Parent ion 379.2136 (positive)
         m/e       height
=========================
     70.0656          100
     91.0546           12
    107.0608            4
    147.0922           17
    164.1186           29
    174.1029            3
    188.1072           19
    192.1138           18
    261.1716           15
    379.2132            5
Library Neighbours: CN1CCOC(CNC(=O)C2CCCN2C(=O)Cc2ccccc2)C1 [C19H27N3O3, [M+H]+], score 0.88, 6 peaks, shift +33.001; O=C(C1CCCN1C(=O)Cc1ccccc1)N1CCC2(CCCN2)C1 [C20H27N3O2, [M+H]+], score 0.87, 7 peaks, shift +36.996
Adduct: [M+H]+
Formula: C22H26N4O2
Precursor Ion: C22H27N4O2+
Smiles: O=C(NC1CCN(c2ccccn2)C1)C1CCCN1C(=O)Cc1ccccc1
Name: 1-(2-phenylacetyl)-N-[1-(pyridin-2-yl)pyrrolidin-3-yl]pyrrolidine-2-carboxamide
Instrument: Bruker timsTOF Pro 2
Collision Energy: 40 eV
Ccs: 185.9
